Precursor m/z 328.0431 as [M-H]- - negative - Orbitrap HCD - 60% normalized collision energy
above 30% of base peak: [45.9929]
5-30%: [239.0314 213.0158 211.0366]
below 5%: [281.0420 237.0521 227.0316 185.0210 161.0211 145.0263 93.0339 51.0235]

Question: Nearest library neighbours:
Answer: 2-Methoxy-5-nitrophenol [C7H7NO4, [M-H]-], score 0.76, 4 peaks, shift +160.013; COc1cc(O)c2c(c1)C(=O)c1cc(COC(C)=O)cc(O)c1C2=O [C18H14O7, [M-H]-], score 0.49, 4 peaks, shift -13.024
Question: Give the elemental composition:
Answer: C14H10F3NO5
Question: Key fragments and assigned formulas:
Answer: 239.0314 C12H6F3O2-; 237.0521 C13H8F3O-; 93.0339 C6H5O-; 45.9929 NO2-
Question: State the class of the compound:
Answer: Carbonyl compounds
Question: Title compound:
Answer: Nitisinone
Question: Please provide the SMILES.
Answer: O=C1CCCC(=O)C1C(=O)c1ccc(C(F)(F)F)cc1[N+](=O)[O-]
